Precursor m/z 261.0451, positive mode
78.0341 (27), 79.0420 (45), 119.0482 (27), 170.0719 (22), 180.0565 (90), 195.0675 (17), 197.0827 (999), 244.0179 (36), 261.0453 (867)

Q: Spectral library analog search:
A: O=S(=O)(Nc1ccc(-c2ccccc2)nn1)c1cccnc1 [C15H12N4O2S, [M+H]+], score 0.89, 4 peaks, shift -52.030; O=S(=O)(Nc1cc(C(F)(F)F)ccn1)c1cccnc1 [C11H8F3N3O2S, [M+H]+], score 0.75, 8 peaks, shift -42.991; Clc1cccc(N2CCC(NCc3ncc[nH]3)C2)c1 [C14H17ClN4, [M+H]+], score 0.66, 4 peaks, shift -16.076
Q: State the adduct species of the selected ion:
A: [M+H]+
Q: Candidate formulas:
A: C9H15Cl2FO3 (-1.6 ppm), C16H5FN2O (-3.0 ppm), C11H8N4O2S (+3.9 ppm), C6H8F4N4OS (+9.0 ppm); 40 CHNOPSFCl formulas within 10 ppm
Q: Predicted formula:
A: C11H8N4O2S
Q: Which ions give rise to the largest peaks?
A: 244.0179 C11H6N3O2S+, 79.0420 C5H5N+
Q: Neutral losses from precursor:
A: H3N (ammonia) to 244.0179
Q: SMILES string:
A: c1(C#N)ccnc(NS(=O)(=O)c2cccnc2)c1
Q: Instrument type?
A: Bruker timsTOF Pro 2
Q: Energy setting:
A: 20 eV
Q: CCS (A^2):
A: 164.8
